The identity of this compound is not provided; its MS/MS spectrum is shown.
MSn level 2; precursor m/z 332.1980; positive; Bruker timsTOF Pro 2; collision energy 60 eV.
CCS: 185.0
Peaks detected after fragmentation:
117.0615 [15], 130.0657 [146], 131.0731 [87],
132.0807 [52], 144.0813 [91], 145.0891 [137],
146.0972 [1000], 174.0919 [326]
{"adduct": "[M+H]+", "formula": "C18H25N3O3", "smiles": "COCC1(C(N)=O)CCCN1Cc1ccc2c(c1)CCC(=O)N2C"}
